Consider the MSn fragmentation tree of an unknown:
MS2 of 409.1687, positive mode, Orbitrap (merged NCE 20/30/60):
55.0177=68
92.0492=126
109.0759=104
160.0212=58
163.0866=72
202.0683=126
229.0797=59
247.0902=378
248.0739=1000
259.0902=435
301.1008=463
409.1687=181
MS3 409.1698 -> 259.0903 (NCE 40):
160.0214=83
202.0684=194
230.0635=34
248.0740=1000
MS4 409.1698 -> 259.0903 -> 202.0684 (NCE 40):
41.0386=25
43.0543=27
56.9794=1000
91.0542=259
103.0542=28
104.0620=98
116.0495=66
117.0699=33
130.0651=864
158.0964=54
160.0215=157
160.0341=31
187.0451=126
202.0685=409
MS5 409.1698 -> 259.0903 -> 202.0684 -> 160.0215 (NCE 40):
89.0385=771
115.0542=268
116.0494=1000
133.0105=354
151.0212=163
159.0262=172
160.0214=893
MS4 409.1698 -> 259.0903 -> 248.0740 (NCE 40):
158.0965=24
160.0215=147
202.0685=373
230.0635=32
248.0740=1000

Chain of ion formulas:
C22H25N4O2S+ -(C8H10N2O)-> C14H15N2OS+ -(C2H3NO)-> C12H12NS+ -(C3H6)-> C9H6NS+
ADDUCT: [M+H]+
FORMULA: C22H24N4O2S
SMILES: CC(C)c1ccc(-c2nc(C(=O)NCCC(=O)NCc3cccnc3)cs2)cc1
